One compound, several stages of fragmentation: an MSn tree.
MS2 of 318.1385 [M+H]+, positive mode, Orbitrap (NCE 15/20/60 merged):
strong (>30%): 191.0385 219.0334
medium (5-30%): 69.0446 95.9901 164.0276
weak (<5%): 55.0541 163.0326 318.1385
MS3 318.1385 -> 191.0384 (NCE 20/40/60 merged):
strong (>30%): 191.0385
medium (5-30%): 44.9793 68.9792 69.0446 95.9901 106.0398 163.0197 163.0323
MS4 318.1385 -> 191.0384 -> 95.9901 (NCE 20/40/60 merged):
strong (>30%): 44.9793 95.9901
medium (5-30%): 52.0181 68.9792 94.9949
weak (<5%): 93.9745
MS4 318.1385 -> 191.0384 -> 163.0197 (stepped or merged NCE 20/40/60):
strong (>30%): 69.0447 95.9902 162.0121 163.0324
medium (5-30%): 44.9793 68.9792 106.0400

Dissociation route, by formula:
C15H20N5OS+ -(C7H13NO)-> C8H7N4S+ -(C4H5N3)-> C4H2NS+
C15H20N5OS+ -(C7H13NO)-> C8H7N4S+ -(CH2N)-> C7H5N3S+
Formula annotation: C15H19N5OS. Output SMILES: O=C(CSc1ccc(-n2cccn2)nn1)NC1CCCCC1.
